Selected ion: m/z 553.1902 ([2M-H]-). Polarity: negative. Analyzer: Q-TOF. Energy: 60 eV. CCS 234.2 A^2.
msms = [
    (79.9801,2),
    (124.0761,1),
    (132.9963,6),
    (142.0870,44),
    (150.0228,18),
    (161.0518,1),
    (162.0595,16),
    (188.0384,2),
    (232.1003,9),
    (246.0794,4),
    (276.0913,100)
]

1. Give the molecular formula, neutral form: C11H19NO5S
2. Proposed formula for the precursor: C22H37N2O10S2-
3. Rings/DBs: 3
4. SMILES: O=C(O)C1CCC(NS(=O)(=O)C2CCOC2)CC1
